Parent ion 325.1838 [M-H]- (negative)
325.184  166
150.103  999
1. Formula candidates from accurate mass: C15H28F2O5 (+1.8 ppm), C16H24F2N4O (-2.3 ppm), C9H21F3N10 (+2.5 ppm), C11H30N6OS2 (-3.6 ppm); 12 CHNOPSFCl formulas within 5 ppm
2. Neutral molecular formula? C16H24F2N4O
3. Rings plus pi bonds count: 6
4. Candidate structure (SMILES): C1CC(c2cnc[nH]2)CCN1C(=O)NCC1CCCCC1(F)F
5. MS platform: Orbitrap ID-X
6. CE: 20% (normalized)
